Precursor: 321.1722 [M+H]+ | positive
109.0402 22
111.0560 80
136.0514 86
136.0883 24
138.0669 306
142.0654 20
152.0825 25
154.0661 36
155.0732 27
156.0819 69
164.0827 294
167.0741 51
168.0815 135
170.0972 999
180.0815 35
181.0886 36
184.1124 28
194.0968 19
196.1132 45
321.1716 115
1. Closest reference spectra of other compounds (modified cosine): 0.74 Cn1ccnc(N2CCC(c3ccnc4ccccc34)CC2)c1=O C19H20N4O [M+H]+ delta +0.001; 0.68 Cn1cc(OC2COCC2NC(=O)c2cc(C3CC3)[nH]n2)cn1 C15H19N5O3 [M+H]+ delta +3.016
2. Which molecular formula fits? C19H20N4O
3. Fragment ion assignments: 170.0972 C12H12N+; 168.0815 C12H10N+; 167.0741 C12H9N+; 164.0827 C8H10N3O+; 156.0819 C11H10N+; 138.0669 C6H8N3O+; 136.0514 C6H6N3O+; 111.0560 C5H7N2O+
4. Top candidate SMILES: Cn1ccnc(N2CCC(c3cccc4cnccc34)CC2)c1=O
5. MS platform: Bruker timsTOF Pro 2
6. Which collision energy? 40 eV
7. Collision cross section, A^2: 184.6
